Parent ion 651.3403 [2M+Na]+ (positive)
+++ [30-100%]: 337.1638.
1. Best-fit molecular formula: C17H22N4O2
2. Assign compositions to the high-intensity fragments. 337.1638 C17H22N4NaO2+
3. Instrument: Bruker timsTOF Pro 2
4. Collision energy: 40 eV
5. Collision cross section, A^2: 243.8
